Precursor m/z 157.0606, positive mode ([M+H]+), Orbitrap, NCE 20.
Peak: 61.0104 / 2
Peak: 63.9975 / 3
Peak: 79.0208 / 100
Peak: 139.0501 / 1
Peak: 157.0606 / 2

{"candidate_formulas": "C4H10F2N2S (+0.3 ppm), C6H8N2O3 (-1.1 ppm)", "formula": "C6H8N2O3", "precursor_ion": "C6H9N2O3+"}
